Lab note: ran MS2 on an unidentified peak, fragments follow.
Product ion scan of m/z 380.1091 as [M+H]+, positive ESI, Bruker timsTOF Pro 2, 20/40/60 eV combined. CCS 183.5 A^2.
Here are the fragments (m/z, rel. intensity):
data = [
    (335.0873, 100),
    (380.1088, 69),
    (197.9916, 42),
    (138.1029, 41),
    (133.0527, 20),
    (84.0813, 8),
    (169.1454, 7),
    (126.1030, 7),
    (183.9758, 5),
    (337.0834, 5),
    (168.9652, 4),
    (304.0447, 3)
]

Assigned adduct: [M+H]+. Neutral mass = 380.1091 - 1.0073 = 379.1018 Da.
The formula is C16H22BrN5O (+2.8 ppm, RDBE 8).
Sub-formulas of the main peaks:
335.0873 C15H20BrN4+, loss of formamide (or NH3 + CO) (CH3NO)
304.0447 C14H15BrN3+, loss of C2H8N2O
197.9916 C8H9BrN+, loss of C8H14N4O
183.9758 C7H7BrN+, loss of C9H16N4O
169.1454 C8H17N4+, loss of C8H6BrNO
168.9652 C7H6Br+, loss of C9H17N5O
138.1029 C7H12N3+, loss of C9H11BrN2O
126.1030 C6H12N3+, loss of C10H11BrN2O
Give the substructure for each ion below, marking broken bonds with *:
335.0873 *C(c1cccc(Br)c1)N(C)Cc1n[nH]c(C(C)(C)C)n1
197.9916 *C(c1cccc(Br)c1)N(*)C
169.1454 *N(C)Cc1n[nH]c(C(C)(C)C)n1
168.9652 *C(*)c1cccc(Br)c1
Pretty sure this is CN(Cc1n[nH]c(C(C)(C)C)n1)C(C(N)=O)c1cccc(Br)c1 - formula checks out as C16H22BrN5O.
Stereo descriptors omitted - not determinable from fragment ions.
